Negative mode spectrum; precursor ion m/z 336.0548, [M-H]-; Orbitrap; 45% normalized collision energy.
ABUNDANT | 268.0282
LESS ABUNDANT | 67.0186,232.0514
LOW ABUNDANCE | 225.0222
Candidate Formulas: C11H17ClF4NO2P (-0.2 ppm), C12H17Cl2F4NO (-0.8 ppm), C18H12ClN3O2 (+0.8 ppm), C7H15Cl2F2N7O2 (-3.4 ppm); 48 CHNOPSFCl formulas within 5 ppm
Formula: C18H12ClN3O2
Smiles: O=C(Nc1ccc(Cl)c(-c2nc3ccccc3[nH]2)c1)c1ccco1
